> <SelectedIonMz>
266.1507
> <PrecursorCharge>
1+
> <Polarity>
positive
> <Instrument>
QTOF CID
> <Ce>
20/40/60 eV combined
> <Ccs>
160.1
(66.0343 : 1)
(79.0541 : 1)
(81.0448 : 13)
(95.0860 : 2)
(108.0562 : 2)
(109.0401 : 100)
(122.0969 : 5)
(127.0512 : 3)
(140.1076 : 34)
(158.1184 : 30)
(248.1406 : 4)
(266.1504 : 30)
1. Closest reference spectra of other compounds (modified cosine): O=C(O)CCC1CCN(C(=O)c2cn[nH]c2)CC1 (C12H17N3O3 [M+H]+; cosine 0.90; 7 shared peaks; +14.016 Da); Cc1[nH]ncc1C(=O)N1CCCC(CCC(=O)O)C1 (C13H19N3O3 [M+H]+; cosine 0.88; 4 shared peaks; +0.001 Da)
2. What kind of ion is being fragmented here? [M+H]+
3. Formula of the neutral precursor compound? C13H19N3O3
4. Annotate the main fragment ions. 158.1184 C8H16NO2+; 140.1076 C8H14NO+; 109.0401 C5H5N2O+
5. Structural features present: carboxylic acid; amide; piperidine; imidazole
6. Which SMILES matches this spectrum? O=C(O)CCC1CCCCN1C(=O)c1c[nH]c(C)n1
7. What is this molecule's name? 3-[1-(2-methyl-1H-imidazole-4-carbonyl)piperidin-2-yl]propanoic acid
